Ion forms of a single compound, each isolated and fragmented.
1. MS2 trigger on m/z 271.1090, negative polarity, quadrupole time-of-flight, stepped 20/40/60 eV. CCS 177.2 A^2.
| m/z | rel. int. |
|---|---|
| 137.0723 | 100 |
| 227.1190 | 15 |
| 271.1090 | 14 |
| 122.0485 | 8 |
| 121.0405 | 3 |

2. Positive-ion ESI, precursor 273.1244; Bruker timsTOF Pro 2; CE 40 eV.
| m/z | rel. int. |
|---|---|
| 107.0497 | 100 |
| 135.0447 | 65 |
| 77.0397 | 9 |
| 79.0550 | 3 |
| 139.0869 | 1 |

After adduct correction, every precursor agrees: 272.1163 from 271.1090 as [M-H]-; 272.1171 from 273.1244 as [M+H]+.
Question: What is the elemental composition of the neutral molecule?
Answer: C15H16N2O3
Question: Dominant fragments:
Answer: from the [M-H]- precursor, 227.1190 C14H15N2O-, 137.0723 C7H9N2O-, 122.0485 C6H6N2O-, 121.0405 C6H5N2O-
Question: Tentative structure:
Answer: CC(C)c1cc(=O)n(Cc2ccc(C(=O)O)cc2)cn1
